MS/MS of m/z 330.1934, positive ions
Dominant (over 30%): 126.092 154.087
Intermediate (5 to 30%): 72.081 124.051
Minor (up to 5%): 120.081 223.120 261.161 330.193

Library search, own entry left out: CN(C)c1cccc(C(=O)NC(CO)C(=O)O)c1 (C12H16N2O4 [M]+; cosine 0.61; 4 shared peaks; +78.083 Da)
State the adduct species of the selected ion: [M+H]+
What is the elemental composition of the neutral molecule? C17H23N5O2
Which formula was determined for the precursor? C17H24N5O2+
Assign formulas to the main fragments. 223.120 C10H15N4O2+, 154.087 C8H12NO2+, 126.092 C7H12NO+, 124.051 C5H6N3O+, 72.081 C4H10N+
Which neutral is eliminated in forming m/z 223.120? C7H9N
Write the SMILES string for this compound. Cc1ccccc1NC(=O)CN(CCC)C(=O)CCn1cncn1
Instrument: Bruker timsTOF Pro 2
Energy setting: 20/40/60 eV combined
CCS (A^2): 172.8
